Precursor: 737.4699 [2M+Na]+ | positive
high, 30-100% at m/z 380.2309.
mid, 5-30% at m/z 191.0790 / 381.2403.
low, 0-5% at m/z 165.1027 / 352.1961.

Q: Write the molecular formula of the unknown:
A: C21H31N3O2
Q: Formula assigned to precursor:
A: C42H62N6NaO4+
Q: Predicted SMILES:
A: N(C(=O)NCC1(c2ccc(C)c(C)c2)CCC1)C1CCN(C(=O)CC)C1
Q: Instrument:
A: Bruker timsTOF Pro 2
Q: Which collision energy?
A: 60 eV
Q: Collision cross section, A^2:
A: 268.6
